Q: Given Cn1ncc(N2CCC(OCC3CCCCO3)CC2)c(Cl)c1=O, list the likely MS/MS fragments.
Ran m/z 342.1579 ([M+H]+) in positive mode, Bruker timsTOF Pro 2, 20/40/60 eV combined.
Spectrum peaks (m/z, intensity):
       m/e norm. int.        ion
================================
   154.006          3
   155.050          3
   170.012          4 C6H5ClN3O+
   172.028         65 C6H7ClN3O+
   190.098          2 C10H12N3O+
   198.043          5 C8H9ClN3O+
   226.074        100 C10H13ClN3O+
   342.158         69 C16H25ClN3O3+
